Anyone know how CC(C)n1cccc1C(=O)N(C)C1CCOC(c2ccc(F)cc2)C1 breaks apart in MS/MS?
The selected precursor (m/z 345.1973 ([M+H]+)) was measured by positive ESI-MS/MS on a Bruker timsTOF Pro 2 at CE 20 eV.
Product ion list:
70.0656;9, 94.0292;4, 135.0609;49, 136.0762;100, 161.0765;9, 166.1230;46, 167.1215;12, 179.0873;6, 192.1023;3, 193.1339;12, 223.1445;10, 345.1981;11
